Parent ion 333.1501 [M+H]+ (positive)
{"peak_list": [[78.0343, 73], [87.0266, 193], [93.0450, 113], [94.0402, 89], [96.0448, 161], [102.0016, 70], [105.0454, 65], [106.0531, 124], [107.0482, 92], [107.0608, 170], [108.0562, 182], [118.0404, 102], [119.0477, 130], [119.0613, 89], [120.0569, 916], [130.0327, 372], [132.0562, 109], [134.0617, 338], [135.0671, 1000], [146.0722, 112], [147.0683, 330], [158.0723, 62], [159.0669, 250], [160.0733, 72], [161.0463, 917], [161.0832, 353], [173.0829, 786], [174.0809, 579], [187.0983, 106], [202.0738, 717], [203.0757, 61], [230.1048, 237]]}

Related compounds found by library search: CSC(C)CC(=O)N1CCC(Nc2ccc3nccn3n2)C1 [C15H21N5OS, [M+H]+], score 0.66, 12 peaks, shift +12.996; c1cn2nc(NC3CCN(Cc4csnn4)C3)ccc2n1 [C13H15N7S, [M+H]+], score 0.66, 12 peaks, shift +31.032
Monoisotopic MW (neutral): 332.1419
Formula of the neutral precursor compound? C15H20N6OS
What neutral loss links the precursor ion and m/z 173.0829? C6H12N2OS
Which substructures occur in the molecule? urea; thioether; pyrrolidine; imidazole
Molecular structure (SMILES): O=C(N1CCSCC1)N1CCC(Nc2ccc3nccn3n2)C1
MS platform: Bruker timsTOF Pro 2
CE: 60 eV
CCS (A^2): 184.8
